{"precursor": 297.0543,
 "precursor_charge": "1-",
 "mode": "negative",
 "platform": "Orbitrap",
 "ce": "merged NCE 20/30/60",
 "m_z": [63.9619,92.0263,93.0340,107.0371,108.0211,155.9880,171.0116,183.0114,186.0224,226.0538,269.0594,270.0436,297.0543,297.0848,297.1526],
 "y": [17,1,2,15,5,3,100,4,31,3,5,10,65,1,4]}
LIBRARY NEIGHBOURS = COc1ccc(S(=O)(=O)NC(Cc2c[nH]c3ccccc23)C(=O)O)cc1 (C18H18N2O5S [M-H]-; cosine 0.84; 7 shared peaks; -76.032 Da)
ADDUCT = [M-H]-
NEUTRAL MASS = 298.0623
CANDIDATE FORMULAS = C15H11ClN4O (-1.9 ppm), C12H14N2O5S (-2.6 ppm), C10H8F2N6O3 (-3.4 ppm), C12H11F5O3 (-4.2 ppm); 32 CHNOPSFCl formulas within 5 ppm
FORMULA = C12H14N2O5S
FRAGMENTS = 186.0224 C7H8NO3S-; 171.0116 C7H7O3S-; 63.9619 O2S-
SMILES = COc1ccc(S(=O)(=O)NC2CCC(=O)NC2=O)cc1
